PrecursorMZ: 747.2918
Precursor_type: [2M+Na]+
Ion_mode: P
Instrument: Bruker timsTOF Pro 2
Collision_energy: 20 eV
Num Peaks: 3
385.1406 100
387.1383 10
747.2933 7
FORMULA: C18H23ClN4O2
